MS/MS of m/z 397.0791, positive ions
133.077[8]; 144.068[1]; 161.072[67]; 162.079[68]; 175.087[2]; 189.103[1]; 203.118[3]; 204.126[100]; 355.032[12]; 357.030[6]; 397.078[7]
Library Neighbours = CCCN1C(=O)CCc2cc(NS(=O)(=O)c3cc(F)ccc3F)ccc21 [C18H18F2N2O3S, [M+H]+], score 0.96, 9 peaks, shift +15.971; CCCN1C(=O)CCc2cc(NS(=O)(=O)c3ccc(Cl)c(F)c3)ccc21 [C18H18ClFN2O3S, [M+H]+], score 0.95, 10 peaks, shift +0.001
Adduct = [M+H]+
Candidate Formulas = C18H18ClFN2O3S (+1.9 ppm), C26H17ClS (-5.4 ppm), C15H18F2O8S (+7.0 ppm); 222 CHNOPSFCl formulas within 10 ppm
Formula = C18H18ClFN2O3S
Fragments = 355.032 C15H13ClFN2O3S+; 203.118 C12H15N2O+; 162.079 C9H10N2O+
Smiles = S(=O)(=O)(Nc1ccc2c(c1)CCC(=O)N2CCC)c1cc(F)ccc1Cl
Instrument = Bruker timsTOF Pro 2
Collision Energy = 40 eV
Ccs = 192.1
